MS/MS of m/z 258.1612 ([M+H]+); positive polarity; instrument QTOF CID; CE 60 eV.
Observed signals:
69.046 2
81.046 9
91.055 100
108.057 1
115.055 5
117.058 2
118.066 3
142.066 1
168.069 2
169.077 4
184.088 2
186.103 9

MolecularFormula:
C15H19N3O
Predicted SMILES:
c1(Cc2nccc(NC(C)CCO)n2)ccccc1
